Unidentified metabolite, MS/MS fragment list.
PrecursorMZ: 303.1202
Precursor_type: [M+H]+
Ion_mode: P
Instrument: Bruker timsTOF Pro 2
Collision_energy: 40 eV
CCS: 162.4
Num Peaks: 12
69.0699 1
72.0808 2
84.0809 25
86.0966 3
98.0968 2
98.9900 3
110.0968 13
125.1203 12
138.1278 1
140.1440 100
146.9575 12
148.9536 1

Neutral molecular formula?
C13H22N2O2S2
What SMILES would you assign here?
CC(C)(CN1CCCCC1)NS(=O)(=O)c1cccs1
